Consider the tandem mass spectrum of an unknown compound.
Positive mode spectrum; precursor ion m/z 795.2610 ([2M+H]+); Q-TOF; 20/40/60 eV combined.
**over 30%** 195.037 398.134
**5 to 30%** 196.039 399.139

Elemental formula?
C18H21F2N3O3S
Structure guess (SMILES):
O=C(c1ccc2[nH]c(C(F)F)nc2c1)N1CCS(=O)(=O)C2(CCCCC2)C1
So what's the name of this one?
4-[2-(difluoromethyl)-1H-1,3-benzodiazole-5-carbonyl]-1lambda6-thia-4-azaspiro[5.5]undecane-1,1-dione
